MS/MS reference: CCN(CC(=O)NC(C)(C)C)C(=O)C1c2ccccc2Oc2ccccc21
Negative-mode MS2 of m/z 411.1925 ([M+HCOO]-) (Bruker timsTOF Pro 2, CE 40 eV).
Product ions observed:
181.066=100 (C13H9O-) / 157.135=30 (C8H17N2O-) / 180.987=5
Ion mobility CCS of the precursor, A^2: 201.4
